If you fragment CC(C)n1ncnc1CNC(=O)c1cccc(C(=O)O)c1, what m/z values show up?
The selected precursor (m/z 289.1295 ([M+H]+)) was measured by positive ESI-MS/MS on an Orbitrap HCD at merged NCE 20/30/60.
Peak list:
55.029:2 65.038:25 82.040:6 100.050:12 121.028:31 124.087:9 139.039:10 142.097:4 149.023:100 229.072:25 247.083:53 289.130:45
